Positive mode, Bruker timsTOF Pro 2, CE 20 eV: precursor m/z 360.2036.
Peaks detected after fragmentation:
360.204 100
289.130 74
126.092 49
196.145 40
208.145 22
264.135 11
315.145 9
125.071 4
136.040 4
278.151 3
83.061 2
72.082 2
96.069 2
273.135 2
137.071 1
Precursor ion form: [M+H]+. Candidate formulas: C12H31Cl2N7O (-1.1 ppm), C18H25N5O3 (+1.6 ppm), C12H27F2N5O5 (-4.7 ppm), C14H31ClFN3O4 (-6.7 ppm), C18H30FNO3S (+9.1 ppm); 40 CHNOPSFCl formulas within 10 ppm. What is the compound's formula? C18H25N5O3. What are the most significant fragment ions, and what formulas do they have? 289.130 C14H17N4O3+, 196.145 C10H18N3O+, 126.092 C7H12NO+. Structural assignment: CCN1CCOC(CNC(=O)c2cccnc2OC)C1c1cncn1C. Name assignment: N-{[(2S,3S)-4-ethyl-3-(1-methyl-1H-imidazol-5-yl)morpholin-2-yl]methyl}-2-methoxypyridine-3-carboxamide.
